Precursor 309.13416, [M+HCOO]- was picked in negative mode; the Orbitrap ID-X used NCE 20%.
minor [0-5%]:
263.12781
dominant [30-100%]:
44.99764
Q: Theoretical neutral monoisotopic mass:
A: 264.1362
Q: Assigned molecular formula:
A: C15H20O4
Q: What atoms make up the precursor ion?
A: C16H21O6-
Q: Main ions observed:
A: 44.99764 CHO2-
Q: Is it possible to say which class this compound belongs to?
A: Lipids and lipid-like molecules / Prenol lipids
Q: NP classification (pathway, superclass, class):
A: Terpenoids; Sesquiterpenoids
Q: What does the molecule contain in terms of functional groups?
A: lactone; alcohol
Q: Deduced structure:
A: C=C1C(=O)OC2CC3(C)C(O)CC(O)C(=C)C3CC12
Q: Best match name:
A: Graniline
Q: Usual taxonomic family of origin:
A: Asteraceae
